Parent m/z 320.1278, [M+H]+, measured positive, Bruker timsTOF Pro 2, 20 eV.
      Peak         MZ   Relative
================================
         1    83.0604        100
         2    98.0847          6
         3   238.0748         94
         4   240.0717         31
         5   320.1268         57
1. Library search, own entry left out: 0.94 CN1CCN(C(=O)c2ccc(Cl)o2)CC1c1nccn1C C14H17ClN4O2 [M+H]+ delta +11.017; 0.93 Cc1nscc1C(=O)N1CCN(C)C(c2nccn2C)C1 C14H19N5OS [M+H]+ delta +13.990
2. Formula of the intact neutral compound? C15H18ClN5O
3. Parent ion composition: C15H19ClN5O+
4. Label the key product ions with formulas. 238.0748 C11H13ClN3O+; 98.0847 C5H10N2+; 83.0604 C4H7N2+
5. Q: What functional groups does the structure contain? amide, tertiary amine, pyridine, piperazine, imidazole, aryl chloride
6. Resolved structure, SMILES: CN1CCN(C(=O)c2ccncc2Cl)CC1c1nccn1C
